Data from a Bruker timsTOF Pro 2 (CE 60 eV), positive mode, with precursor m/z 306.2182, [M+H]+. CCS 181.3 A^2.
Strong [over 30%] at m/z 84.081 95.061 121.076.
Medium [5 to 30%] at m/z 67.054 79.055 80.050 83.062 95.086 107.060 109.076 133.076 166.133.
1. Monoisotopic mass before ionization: 305.2103
2. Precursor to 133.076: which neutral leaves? C9H19NO2
3. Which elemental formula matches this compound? C17H27N3O2
4. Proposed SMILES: Cn1nccc1C1CCN(C(=O)C(O)C2CCCCC2)CC1
5. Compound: 2-cyclohexyl-2-hydroxy-1-[4-(1-methyl-1H-pyrazol-5-yl)piperidin-1-yl]ethan-1-one
